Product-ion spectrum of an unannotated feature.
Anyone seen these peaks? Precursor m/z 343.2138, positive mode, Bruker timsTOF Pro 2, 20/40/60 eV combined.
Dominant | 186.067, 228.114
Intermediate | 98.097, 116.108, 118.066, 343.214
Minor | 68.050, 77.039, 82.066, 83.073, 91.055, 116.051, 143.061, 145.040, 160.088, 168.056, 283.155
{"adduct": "[M+H]+", "neutral_mass": "342.2056", "fragments": "228.114 C13H14N3O+, 186.067 C10H8N3O+, 98.097 C6H12N+", "diagnostic_ions": "77.039 = phenyl", "formula": "C19H26N4O2", "smiles": "CC(C)n1nc(-c2ccccc2)cc1NC(=O)N(C)CC(O)C1CC1"}
